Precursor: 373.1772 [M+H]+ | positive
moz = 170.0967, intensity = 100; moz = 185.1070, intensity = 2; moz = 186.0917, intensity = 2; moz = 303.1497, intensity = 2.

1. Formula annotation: C21H20N6O
2. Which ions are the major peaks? 170.0967 C12H12N+
3. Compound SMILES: C1CCC(NC(=O)C(c2ccccc2)n2cnnn2)c2[nH]c3ccccc3c21
4. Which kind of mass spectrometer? Orbitrap ID-X
5. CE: NCE 20%
